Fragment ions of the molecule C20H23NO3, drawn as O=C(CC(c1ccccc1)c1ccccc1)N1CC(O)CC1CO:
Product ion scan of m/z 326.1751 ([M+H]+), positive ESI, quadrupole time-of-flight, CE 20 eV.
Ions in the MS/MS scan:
100.0760 11 C5H10NO+
118.0866 100 C5H12NO2+
167.0863 21 C13H11+
326.1754 54 C20H24NO3+
Ion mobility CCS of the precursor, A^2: 178.1
